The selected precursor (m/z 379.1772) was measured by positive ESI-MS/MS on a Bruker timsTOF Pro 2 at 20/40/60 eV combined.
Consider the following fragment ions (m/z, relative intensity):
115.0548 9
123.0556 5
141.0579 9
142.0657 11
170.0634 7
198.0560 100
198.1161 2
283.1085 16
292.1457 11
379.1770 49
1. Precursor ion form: [M+H]+
2. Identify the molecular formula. C21H22N4O3
3. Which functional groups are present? amide; benzene ring; pyridine; morpholine; pyrazole
4. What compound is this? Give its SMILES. C(=O)(c1ccc(Oc2cccnc2)cc1)N1CCOC(c2cnn(CC)c2)C1
5. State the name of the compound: 2-(1-ethyl-1H-pyrazol-4-yl)-4-[4-(pyridin-3-yloxy)benzoyl]morpholine
